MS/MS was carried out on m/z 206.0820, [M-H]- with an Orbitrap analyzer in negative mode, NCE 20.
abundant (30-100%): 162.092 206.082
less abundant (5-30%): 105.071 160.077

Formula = C11H13NO3
Smiles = c1(C)cc(C)cc(C(=O)NCC(=O)O)c1
Name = 3,5-dimethylbenzoic acid glycine
